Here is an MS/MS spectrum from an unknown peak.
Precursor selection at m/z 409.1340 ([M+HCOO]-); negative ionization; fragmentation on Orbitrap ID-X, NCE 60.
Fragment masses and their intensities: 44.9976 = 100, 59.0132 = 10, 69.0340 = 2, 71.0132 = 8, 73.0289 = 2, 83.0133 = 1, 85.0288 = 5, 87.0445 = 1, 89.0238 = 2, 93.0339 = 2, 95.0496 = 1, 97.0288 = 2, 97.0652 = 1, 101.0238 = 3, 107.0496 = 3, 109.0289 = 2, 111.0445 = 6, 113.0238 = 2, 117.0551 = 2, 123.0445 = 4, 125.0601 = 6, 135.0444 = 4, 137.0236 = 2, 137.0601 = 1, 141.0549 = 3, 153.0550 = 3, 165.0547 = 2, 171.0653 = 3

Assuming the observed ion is [M+HCOO]-, M is 409.1340 - 44.9982 = 364.1358 Da.
52 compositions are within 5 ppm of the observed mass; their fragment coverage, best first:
C12H16N10O4 +0.5 ppm, 100%
C15H24O10 -3.2 ppm, 100%
C19H24O5S +3.7 ppm, 100%
Result: C15H24O10 (-3.2 ppm, RDBE 4). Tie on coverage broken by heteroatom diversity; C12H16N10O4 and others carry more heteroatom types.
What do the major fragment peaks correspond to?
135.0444 C8H7O2-, loss of C8H18O10
125.0601 C7H9O2-, loss of C9H16O10
123.0445 C7H7O2-, loss of C9H18O10
111.0445 C6H7O2-, loss of C10H18O10
101.0238 C4H5O3-, loss of C12H20O9
85.0288 C4H5O2-, loss of C12H20O10
71.0132 C3H3O2-, loss of C13H22O10
59.0132 C2H3O2-, loss of C14H22O10; acetate or sugar cross-ring ion
44.9976 CHO2-, loss of C15H24O10
Substructures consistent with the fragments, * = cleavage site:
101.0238 *C(O)C1OC1(*)CO
71.0132 *C1OC1(*)CO
Solution: Dihydrocatalpol (C15H24O10), SMILES OCC1OC(OC2OCCC3C(O)C4OC4(CO)C23)C(O)C(O)C1O.
Based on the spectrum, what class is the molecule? Organic oxygen compounds / Organooxygen compounds
